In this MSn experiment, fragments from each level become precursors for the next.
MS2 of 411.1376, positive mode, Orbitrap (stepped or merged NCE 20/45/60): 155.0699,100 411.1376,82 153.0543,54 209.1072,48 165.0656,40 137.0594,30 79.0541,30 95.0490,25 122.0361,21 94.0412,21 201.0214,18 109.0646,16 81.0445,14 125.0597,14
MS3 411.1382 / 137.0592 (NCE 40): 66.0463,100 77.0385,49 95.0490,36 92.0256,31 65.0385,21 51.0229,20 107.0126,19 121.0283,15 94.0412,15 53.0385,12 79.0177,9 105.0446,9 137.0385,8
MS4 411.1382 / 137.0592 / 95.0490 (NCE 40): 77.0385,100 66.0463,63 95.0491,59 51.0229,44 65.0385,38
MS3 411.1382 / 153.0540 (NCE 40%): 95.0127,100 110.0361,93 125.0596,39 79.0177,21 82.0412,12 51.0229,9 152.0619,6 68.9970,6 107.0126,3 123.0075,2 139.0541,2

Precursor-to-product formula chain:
C22H23N2O4S+, minus C14H14N2O2S gives C8H9O2+, minus C2H2O gives C6H7O+
1. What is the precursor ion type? [M+H]+
2. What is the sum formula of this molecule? C22H22N2O4S
3. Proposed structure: COc1ccc(S(=O)(=O)N2CCN=C2Cc2cccc3ccccc23)cc1OC
4. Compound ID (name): 1-[(3,4-dimethoxyphenyl)sulfonyl]-2-(naphthylmethyl)-2-imidazoline
